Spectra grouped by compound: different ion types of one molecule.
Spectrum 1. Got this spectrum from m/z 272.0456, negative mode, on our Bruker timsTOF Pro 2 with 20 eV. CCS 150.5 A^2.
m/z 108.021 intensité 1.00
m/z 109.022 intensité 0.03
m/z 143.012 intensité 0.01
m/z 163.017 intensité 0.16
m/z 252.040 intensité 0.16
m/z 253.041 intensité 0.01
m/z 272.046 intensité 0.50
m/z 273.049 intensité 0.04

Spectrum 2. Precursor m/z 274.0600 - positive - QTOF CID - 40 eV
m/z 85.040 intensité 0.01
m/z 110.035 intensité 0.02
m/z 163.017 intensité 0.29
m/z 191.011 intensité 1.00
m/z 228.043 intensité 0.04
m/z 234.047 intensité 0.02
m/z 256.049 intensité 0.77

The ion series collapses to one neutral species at 273.0529 from 272.0456 as [M-H]-, 273.0527 from 274.0600 as [M+H]+.
formula: C11H7F4N3O
fragments: from the [M-H]- precursor, 252.040 C11H5F3N3O-, 163.017 C7H3F4-, 108.021 C4H2N3O-
smiles: c1ccc(C(=O)Nc2cc[nH]n2)c(F)c1C(F)(F)F
